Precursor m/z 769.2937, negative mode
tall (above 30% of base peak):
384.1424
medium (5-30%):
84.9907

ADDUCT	[2M-H]-
NEUTRAL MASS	385.1501
FORMULA	C19H22F3NO4
PRECURSOR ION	C38H43F6N2O8-
FRAGMENTS	384.1424 C19H21F3NO4-; 84.9907 CF3O-
SMILES	O=C(O)CCC1CCCN(C(=O)C2CC2c2ccccc2OC(F)(F)F)C1
INSTRUMENT	Bruker timsTOF Pro 2
COLLISION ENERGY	60 eV
CCS	261.6
